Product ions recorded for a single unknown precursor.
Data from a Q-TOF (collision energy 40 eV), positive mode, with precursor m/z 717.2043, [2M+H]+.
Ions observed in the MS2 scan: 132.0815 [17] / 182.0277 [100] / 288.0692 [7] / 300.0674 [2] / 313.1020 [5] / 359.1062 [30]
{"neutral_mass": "358.0987", "precursor_ion": "C36H37N4O8S2+", "fragments": "359.1062 C18H19N2O4S+; 288.0692 C15H14NO3S+; 182.0277 C8H8NO2S+; 132.0815 C9H10N+", "formula": "C18H18N2O4S", "rdbe": "11", "groups": "carboxylic acid; amide; benzene ring; thiophene", "smiles": "CC(=O)NCc1ccc(C(=O)N2Cc3ccccc3CC2C(=O)O)s1", "name": "2-[5-(acetamidomethyl)thiophene-2-carbonyl]-1,2,3,4-tetrahydroisoquinoline-3-carboxylic acid"}
